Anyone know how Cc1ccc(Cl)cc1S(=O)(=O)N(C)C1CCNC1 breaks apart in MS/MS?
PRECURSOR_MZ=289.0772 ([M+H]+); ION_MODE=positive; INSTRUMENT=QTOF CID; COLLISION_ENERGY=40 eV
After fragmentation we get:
picco 68.050 int. 19.2
picco 70.065 int. 100.0
picco 72.068 int. 3.5
picco 84.081 int. 2.1
picco 85.076 int. 7.1
picco 99.092 int. 27.3
picco 125.015 int. 22.2
CCS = 164.5
